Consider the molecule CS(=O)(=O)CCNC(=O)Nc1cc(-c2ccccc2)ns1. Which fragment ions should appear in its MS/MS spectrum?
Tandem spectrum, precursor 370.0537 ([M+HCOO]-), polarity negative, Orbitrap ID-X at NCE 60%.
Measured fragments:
- 40.0188 | 23 C2H2N-
- 41.9980 | 619 CNO-
- 57.9751 | 327 CNS-
- 63.9619 | 292 O2S-
- 78.9854 | 416 CH3O2S-
- 175.0332 | 1000 C9H7N2S-
